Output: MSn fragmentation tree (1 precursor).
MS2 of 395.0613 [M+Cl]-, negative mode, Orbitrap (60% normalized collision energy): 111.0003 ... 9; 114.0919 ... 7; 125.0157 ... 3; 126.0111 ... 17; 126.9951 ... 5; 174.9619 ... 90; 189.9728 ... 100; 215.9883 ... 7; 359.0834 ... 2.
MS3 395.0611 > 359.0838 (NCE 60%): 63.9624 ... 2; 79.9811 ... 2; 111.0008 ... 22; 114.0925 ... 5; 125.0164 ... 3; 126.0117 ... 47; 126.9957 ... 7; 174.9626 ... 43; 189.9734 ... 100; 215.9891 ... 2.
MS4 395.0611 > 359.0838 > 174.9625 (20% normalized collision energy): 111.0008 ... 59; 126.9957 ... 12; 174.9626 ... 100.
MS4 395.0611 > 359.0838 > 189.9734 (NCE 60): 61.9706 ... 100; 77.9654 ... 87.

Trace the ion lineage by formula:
C15H21Cl2N2O4S- -(ClH)-> C15H20ClN2O4S- -(C9H16N2O2)-> C6H4ClO2S-
C15H21Cl2N2O4S- -(ClH)-> C15H20ClN2O4S- -(C9H15NO2)-> C6H5ClNO2S-
Formula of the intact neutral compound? C15H21ClN2O4S. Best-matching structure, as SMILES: CC(NS(=O)(=O)c1ccc(Cl)cc1)C(=O)NCC1(O)CCCC1.
